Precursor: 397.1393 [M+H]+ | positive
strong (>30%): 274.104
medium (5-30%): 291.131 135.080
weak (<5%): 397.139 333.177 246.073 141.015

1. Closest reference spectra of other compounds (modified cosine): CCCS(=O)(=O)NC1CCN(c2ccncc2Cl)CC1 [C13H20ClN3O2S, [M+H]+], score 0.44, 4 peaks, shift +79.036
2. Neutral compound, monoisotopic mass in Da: 396.1319
3. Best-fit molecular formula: C19H22F2N2O3S
4. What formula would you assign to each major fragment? 291.131 C16H17F2N2O+, 274.104 C16H14F2NO+
5. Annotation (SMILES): CC(CNS(=O)(=O)C(C)C)c1ccc(NC(=O)c2cc(F)cc(F)c2)cc1
6. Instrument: Orbitrap ID-X
7. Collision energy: 20% (normalized)
